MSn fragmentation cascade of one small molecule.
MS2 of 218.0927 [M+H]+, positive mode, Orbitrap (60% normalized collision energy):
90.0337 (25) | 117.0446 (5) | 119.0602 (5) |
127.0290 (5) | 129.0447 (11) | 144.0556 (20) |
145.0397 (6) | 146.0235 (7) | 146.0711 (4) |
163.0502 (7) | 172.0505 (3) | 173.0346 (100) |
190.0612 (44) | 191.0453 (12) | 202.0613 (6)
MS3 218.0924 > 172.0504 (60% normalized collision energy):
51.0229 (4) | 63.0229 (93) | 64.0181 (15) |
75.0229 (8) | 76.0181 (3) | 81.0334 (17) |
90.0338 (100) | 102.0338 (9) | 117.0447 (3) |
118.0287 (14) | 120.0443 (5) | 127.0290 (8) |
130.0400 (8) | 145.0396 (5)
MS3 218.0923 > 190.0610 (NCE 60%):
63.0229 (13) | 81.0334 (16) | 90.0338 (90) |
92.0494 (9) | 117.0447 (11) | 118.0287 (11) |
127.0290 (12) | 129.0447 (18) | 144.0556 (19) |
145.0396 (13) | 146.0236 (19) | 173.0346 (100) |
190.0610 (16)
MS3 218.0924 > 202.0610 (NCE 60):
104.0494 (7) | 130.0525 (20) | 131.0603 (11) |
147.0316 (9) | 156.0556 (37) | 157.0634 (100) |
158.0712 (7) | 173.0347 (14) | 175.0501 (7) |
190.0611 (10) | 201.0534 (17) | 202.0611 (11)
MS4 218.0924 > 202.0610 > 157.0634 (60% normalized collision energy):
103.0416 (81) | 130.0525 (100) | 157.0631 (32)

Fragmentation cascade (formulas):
C11H12N3O2+ -(C2H6O)-> C9H6N3O+
C11H12N3O2+ -(C2H4)-> C9H8N3O2+
C11H12N3O2+ -(CH4)-> C10H8N3O2+ -(CHO2)-> C9H7N3+
1. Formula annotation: C11H11N3O2
2. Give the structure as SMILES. CCNc1ncnc2cc(C(=O)O)ccc12
3. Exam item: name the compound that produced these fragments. 4-(ethylamino)quinazoline-7-carboxylic acid
